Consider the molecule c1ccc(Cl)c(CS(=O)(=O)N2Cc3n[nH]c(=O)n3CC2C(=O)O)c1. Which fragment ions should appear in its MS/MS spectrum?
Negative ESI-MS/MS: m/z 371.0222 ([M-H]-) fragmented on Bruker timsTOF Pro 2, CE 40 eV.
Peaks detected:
intense, >30%: 125.0161,139.0623,183.0523 | moderate, 5-30%: 97.0278,230.0044 | faint, <5%: 77.9779,104.9890,137.0470,188.9770
Ion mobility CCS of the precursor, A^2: 176.7
